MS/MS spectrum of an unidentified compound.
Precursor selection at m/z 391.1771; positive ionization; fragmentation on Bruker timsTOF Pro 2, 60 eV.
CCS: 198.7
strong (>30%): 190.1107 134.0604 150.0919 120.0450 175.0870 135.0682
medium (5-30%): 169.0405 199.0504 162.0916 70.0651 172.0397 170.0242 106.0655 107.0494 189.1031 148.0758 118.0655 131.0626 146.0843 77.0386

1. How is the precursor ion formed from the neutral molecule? [M+H]+
2. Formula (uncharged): C22H22N4O3
3. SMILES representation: COc1ccccc1N1CCN(Cc2nc3c(oc4ccccc43)c(=O)[nH]2)CC1
